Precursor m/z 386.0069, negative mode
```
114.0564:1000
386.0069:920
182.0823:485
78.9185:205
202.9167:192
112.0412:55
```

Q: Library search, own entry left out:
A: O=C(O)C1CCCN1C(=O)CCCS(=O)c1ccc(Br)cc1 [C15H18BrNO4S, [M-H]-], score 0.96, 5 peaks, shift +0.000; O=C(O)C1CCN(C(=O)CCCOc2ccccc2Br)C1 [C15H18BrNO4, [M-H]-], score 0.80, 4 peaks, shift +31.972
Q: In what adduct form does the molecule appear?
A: [M-H]-
Q: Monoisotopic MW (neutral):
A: 387.0140
Q: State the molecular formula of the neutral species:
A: C15H18BrNO4S
Q: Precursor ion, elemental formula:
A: C15H17BrNO4S-
Q: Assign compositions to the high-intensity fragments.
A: 202.9167 C6H4BrOS-, 182.0823 C9H12NO3-, 114.0564 C5H8NO2-, 112.0412 C5H6NO2-, 78.9185 Br-
Q: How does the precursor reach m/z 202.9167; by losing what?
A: C9H13NO3
Q: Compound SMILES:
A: O=C(O)C1CCN(C(=O)CCCS(=O)c2ccc(Br)cc2)C1
Q: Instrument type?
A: Bruker timsTOF Pro 2
Q: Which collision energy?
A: 20/40/60 eV combined
Q: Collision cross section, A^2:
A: 178.3
